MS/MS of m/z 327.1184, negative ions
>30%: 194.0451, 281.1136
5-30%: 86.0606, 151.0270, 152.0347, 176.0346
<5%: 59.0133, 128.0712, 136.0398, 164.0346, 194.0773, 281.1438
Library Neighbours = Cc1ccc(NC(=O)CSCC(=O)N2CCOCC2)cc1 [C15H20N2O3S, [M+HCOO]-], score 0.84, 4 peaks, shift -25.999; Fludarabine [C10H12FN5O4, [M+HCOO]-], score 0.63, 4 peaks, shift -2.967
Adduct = [M+HCOO]-
Neutral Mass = 282.1216
Formula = C13H18N2O5
Precursor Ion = C14H19N2O7-
Neutral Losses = CH2O2 (formic acid from the adduct) to 281.1136
Smiles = CC(C)C(=O)NC(CO)C(O)c1ccc([N+](=O)[O-])cc1
Name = Corynecin III
Instrument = Orbitrap ID-X
Collision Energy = 15% (normalized)
